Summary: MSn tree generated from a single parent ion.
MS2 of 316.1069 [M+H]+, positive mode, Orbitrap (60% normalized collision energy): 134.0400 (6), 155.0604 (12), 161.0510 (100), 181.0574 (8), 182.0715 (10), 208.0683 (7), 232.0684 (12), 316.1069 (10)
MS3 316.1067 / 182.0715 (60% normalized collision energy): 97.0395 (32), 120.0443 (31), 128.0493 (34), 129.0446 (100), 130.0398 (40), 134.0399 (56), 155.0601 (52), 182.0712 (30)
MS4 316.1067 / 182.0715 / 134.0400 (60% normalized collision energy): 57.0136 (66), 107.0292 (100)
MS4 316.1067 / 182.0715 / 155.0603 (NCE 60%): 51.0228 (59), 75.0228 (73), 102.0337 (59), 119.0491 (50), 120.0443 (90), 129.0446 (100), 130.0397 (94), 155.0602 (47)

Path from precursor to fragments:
C14H14F4N3O+, minus C3H6F4O gives C11H8N3+, minus CHN gives C10H7N2+
Top-ranked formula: C14H13F4N3O
Resolved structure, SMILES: FC(F)c1nc(N2CCOC(C(F)F)C2)c2ccccc2n1
